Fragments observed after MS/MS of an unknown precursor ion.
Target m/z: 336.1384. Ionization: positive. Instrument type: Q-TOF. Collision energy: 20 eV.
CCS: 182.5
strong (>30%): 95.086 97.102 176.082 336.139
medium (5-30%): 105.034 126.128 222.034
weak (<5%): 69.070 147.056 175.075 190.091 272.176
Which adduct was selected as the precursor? [M+H]+. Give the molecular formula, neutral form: C16H21N3O3S. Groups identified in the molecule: sulfonamide; benzene ring. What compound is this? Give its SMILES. O=S(=O)(CC1CCCCC1)NCc1noc(-c2ccccc2)n1.
